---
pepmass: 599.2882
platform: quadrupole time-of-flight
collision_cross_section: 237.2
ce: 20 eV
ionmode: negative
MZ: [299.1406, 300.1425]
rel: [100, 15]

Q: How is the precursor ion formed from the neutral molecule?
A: [2M-H]-
Q: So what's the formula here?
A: C17H20N2O3
Q: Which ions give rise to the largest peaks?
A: 299.1406 C17H19N2O3-
